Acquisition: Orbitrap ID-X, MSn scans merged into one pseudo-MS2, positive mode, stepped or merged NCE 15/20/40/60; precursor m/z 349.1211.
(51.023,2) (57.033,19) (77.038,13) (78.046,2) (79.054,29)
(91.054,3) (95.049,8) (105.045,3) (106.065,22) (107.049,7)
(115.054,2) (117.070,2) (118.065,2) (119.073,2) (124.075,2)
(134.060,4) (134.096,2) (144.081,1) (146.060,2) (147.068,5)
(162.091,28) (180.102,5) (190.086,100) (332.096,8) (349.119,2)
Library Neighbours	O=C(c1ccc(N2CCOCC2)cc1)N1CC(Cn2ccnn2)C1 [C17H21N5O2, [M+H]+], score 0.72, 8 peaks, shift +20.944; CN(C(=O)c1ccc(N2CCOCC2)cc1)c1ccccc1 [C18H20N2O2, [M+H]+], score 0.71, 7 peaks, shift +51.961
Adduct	[M+NH4]+
Neutral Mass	331.0878
Formula	C17H17NO4S
Fragments	332.096 C17H18NO4S+; 190.086 C11H12NO2+; 162.091 C10H12NO+; 147.068 C9H9NO+; 107.049 C7H7O+; 106.065 C7H8N+; 77.038 C6H5+; 57.033 C3H5O+
Diagnostic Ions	77.038 = phenyl
Rdbe	10
Smiles	CCC(=O)Nc1cc(C(=O)OCC(=O)c2cccs2)ccc1C
